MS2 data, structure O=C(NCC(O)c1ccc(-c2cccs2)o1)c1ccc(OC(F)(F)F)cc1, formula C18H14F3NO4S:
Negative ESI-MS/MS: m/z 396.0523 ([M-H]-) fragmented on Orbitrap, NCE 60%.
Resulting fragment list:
dominant [30-100%] at m/z 84.0088 [C3H2NO2-] / 84.9903 [CF3O-].
intermediate [5-30%] at m/z 41.0029 [C2HO-] / 41.9982 [CNO-] / 246.0383 [C10H7F3NO3-].
minor [0-5%] at m/z 44.9978 / 65.0029 [C4HO-] / 132.0453 [C8H6NO-] / 149.0063 [C8H5OS-] / 160.0402 [C9H6NO2-] / 218.0433 [C9H7F3NO2-].
